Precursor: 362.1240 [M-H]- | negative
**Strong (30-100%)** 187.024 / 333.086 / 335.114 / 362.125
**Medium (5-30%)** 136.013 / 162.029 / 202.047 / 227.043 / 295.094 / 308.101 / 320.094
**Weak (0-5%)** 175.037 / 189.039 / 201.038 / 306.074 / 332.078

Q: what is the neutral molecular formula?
C17H16F3N5O
Can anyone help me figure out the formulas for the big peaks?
335.114 C16H14F3N4O-, 333.086 C15H10F3N5O-, 306.074 C14H9F3N4O-, 189.039 C6H4F3N4-, 187.024 C6H2F3N4-
2D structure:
CCOc1cccc(C2CC2Nc2ccc3nnc(C(F)(F)F)n3n2)c1
MS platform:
Bruker timsTOF Pro 2
Which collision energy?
20 eV
Collision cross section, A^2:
182.7
